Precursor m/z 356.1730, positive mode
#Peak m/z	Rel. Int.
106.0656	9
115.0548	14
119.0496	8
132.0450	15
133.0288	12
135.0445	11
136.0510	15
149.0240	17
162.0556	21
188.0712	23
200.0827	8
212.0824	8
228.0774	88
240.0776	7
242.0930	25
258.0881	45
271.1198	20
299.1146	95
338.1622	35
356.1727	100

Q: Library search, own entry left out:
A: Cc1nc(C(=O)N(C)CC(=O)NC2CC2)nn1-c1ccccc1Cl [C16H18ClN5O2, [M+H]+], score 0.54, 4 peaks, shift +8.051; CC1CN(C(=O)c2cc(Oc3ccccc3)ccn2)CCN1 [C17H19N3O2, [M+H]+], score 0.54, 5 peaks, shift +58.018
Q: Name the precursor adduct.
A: [M+H]+
Q: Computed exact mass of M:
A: 355.1644
Q: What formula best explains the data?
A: C18H21N5O3
Q: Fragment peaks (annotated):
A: 338.1622 C18H20N5O2+, 299.1146 C15H15N4O3+, 271.1198 C14H15N4O2+, 242.0930 C13H12N3O2+, 228.0774 C12H10N3O2+, 188.0712 C11H10NO2+, 162.0556 C9H8NO2+, 132.0450 C8H6NO+
Q: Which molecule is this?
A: N1-cyclopropyl-N3-{5-methyl-1-[(methylcarbamoyl)methyl]-1H-pyrazol-3-yl}benzene-1,3-dicarboxamide
Q: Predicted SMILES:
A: CNC(=O)Cn1nc(NC(=O)c2cccc(C(=O)NC3CC3)c2)cc1C
Q: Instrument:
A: Bruker timsTOF Pro 2
Q: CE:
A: 20/40/60 eV combined
